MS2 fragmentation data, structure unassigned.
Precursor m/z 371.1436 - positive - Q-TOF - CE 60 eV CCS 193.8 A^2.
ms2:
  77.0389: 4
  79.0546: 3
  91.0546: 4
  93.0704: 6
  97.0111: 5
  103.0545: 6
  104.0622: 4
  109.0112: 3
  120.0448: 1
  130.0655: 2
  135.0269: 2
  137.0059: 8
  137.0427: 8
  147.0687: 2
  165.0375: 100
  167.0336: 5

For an [M+H]+ ion, the uncharged species has mass 371.1436 - 1.0073 = 370.1363 Da.
Formula: C20H22N2O3S, +3.3 ppm, RDBE 11 (one of 102 candidates at 10 ppm).
How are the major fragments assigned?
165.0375 C9H9OS+, loss of C11H14N2O2
137.0427 C8H9S+, loss of C12H14N2O3
137.0059 C7H5OS+, loss of C13H18N2O2
109.0112 C6H5S+, loss of C14H18N2O3
104.0622 C8H8+, loss of C12H15N2O3S
103.0545 C8H7+, loss of C12H16N2O3S
97.0111 C5H5S+, loss of C15H18N2O3
91.0546 C7H7+, loss of C13H16N2O3S
77.0389 C6H5+, loss of C14H18N2O3S; phenyl
These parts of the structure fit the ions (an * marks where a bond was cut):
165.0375 *C(=O)c1cc2c(s1)CCCC2
137.0427 *c1cc2c(s1)CCCC2
77.0389 *c1ccccc1*
Formula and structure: C20H22N2O3S; COc1ccccc1N1CCC(NC(=O)c2cc3c(s2)CCCC3)C1=O
